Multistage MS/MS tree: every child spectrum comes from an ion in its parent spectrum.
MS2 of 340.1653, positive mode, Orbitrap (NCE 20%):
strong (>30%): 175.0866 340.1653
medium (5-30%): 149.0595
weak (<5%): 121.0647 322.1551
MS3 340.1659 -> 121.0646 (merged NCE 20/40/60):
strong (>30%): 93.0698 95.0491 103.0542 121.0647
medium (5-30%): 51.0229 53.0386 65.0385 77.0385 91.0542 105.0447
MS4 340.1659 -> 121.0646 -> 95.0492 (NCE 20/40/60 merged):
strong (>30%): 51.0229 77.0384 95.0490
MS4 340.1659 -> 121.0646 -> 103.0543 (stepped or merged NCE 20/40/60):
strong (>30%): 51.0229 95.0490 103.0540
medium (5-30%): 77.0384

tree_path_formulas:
C19H22N3O3+ -(C11H13N3O2)-> C8H9O+ -(C2H2)-> C6H7O+
C19H22N3O3+ -(C11H13N3O2)-> C8H9O+ -(H2O)-> C8H7+
adduct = [M+H]+
formula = C19H21N3O3
smiles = CCOc1ccccc1C(=O)NCCc1nc(-c2ccco2)cn1C
